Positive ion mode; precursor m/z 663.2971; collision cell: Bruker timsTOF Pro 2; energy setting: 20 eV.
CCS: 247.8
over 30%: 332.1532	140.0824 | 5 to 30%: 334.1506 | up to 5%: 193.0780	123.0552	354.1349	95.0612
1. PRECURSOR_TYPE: [2M+H]+
2. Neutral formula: C18H22ClN3O
3. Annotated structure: Cc1cc(CC(=O)NC2(c3ccc(Cl)cc3)CCCCC2)n[nH]1
4. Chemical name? N-[1-(4-chlorophenyl)cyclohexyl]-2-(5-methyl-1H-pyrazol-3-yl)acetamide
